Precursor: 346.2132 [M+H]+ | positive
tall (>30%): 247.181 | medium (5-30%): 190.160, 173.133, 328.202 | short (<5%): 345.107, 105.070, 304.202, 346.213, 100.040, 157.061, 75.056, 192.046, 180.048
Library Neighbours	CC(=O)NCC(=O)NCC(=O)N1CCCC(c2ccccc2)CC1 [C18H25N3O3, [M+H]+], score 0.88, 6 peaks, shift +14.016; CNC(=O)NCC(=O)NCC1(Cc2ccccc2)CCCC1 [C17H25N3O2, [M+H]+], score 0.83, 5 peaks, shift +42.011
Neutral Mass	345.2052
Formula	C19H27N3O3
Precursor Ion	C19H28N3O3+
Fragments	328.202 C19H26N3O2+; 247.181 C15H23N2O+; 190.160 C13H20N+; 173.133 C13H17+; 105.070 C8H9+
Smiles	CC(=O)NCC(=O)NCC(=O)NCC1(c2cccc(C)c2)CCCC1
Instrument	Bruker timsTOF Pro 2
Collision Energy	20 eV
Ccs	186.1
